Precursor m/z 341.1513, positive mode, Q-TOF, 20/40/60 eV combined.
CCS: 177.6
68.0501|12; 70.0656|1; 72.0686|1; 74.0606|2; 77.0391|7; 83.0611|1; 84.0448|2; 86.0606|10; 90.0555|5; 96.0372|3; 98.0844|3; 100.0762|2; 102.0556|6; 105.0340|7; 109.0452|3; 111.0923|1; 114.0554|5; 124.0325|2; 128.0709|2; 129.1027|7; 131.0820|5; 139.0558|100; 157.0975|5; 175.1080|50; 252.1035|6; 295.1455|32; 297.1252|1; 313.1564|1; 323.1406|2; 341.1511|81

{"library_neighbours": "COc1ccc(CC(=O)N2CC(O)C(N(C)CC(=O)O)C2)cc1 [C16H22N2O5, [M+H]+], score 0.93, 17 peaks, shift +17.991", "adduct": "[M+H]+", "neutral_mass": "340.1435", "formula": "C16H21FN2O5", "precursor_ion": "C16H22FN2O5+", "fragments": "295.1455 C15H20FN2O3+, 175.1080 C7H15N2O3+, 139.0558 C8H8FO+, 129.1027 C6H13N2O+, 105.0340 C7H5O+, 86.0606 C4H8NO+, 77.0391 C6H5+, 68.0501 C4H6N+", "neutral_losses": "CH2O2 (formic acid (or H2O + CO)) to 295.1455", "diagnostic_ions": "77.0391 = phenyl", "groups": "carboxylic acid; amide; alcohol; methoxy; tertiary amine; benzene ring; pyrrolidine", "smiles": "COc1ccc(CC(=O)N2CC(O)C(N(C)CC(=O)O)C2)cc1F", "name": "2-{[(4R)-1-[2-(3-fluoro-4-methoxyphenyl)acetyl]-4-hydroxypyrrolidin-3-yl](methyl)amino}acetic acid"}
